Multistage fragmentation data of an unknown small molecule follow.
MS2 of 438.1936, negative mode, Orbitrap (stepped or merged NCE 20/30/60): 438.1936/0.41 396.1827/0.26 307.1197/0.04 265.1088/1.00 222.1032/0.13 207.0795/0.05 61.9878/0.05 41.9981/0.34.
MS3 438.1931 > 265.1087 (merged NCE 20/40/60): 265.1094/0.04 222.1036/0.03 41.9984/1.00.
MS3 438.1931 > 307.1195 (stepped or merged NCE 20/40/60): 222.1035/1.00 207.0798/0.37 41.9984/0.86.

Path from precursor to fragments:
C26H24N5O2- -(C11H11NO)-> C15H13N4O-
Adduct	[M-H]-
Formula	C26H25N5O2
Smiles	CC(=O)N1CCC(NC(=O)c2cc(-c3ccccc3)nc3c2c(C)nn3C)c2ccccc21
